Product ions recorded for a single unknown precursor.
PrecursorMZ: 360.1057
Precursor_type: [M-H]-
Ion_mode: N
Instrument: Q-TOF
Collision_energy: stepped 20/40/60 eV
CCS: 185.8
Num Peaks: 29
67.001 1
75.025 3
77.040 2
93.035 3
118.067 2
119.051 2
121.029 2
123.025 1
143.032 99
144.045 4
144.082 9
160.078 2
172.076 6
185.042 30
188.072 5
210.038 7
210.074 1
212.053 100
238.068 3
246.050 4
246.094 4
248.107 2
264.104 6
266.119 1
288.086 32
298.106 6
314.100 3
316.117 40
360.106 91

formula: C19H17F2NO4
groups: carboxylic acid, amide, benzene ring, pyrrolidine
smiles: O=C(O)C1CCC(c2ccccc2)N1C(=O)c1ccc(OC(F)F)cc1
